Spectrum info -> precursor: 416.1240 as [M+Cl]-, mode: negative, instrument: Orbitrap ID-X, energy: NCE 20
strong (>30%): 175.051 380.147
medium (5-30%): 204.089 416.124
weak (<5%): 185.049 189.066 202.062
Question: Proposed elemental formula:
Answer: C18H19N7O3
Question: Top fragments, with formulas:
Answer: 380.147 C18H18N7O3-, 204.089 C9H10N5O-, 175.051 C9H7N2O2-
Question: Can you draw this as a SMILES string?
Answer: COc1ccc(NC(=O)NCc2cccc(C(N)=O)c2)cc1-n1nnnc1C
